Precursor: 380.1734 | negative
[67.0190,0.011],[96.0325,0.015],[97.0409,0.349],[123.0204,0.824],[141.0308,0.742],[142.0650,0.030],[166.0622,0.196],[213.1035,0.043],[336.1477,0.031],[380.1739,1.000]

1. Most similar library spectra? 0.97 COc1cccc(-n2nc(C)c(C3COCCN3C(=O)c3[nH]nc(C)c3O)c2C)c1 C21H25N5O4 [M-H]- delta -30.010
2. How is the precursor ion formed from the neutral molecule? [M-H]-
3. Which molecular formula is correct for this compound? C20H23N5O3
4. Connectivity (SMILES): [nH]1nc(C)c(O)c1C(=O)N1CCOCC1c1c(C)nn(-c2ccccc2)c1C
5. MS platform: Bruker timsTOF Pro 2
6. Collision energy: stepped 20/40/60 eV
7. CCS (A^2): 196.7
